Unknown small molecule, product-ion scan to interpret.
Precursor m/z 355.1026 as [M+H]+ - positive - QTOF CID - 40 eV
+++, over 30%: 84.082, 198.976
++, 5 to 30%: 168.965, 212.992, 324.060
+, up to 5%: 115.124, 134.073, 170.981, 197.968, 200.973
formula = C16H23BrN2O2
smiles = CNC1CCCN(C(=O)CCc2cc(Br)ccc2OC)C1
